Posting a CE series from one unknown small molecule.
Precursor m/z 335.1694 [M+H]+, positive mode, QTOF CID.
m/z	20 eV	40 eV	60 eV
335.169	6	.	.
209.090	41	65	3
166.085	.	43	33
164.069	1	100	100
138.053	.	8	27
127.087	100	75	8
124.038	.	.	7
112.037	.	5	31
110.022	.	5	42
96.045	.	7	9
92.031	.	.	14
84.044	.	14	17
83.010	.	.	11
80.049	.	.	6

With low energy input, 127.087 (C6H11N2O+) is the prominent product ion; with high energy input, 164.069 (C7H9F3N+) is.
{"fragments": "209.090 C8H12F3N2O+; 166.085 C7H11F3N+; 164.069 C7H9F3N+; 138.053 C5H7F3N+; 127.087 C6H11N2O+; 112.037 C3H5F3N+; 110.022 C3H3F3N+; 92.031 C3H4F2N+", "formula": "C14H21F3N4O2", "smiles": "Cc1cc(CN(C)C(=O)NCC2CCN(CC(F)(F)F)C2)no1", "name": "3-methyl-3-[(5-methyl-1,2-oxazol-3-yl)methyl]-1-{[1-(2,2,2-trifluoroethyl)pyrrolidin-3-yl]methyl}urea"}
